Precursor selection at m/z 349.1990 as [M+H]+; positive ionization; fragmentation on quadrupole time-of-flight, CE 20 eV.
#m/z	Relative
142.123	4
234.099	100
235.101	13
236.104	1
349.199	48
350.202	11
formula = C16H24N6O3
smiles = CC1CN(CCN(C)C(=O)c2n[nH]c3c(=O)n(C)cnc23)CC(C)O1
